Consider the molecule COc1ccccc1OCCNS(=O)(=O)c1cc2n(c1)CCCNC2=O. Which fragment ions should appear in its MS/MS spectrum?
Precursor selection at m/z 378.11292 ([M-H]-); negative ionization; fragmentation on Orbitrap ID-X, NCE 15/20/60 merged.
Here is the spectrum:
108.02079,1.00 123.04431,0.94 128.98775,0.02 171.02199,0.02 254.05944,0.18
